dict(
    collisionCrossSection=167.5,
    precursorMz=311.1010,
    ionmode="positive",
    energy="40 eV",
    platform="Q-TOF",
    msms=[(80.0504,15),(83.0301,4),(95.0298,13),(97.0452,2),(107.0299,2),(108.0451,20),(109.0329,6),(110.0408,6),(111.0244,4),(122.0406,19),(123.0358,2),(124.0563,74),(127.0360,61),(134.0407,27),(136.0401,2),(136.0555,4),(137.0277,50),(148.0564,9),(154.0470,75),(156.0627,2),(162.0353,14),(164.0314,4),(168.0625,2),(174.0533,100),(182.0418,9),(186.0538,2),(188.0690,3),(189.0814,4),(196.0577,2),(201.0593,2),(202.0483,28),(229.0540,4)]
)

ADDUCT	[M+H]+
NEUTRAL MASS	310.0929
CANDIDATE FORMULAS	C15H13F3N2O2 (+2.6 ppm), C14H24Cl2OS (+4.0 ppm), C13H24ClO2PS (+4.5 ppm), C8H16FN6O4P (-5.6 ppm); 59 CHNOPSFCl formulas within 10 ppm
FORMULA	C15H13F3N2O2
FRAGMENTS	202.0483 C9H7F3NO+, 174.0533 C8H7F3N+, 162.0353 C9H5FNO+
SMILES	O=C(c1cc(C2CC2)no1)N(CC(F)F)c1ccc(F)cc1
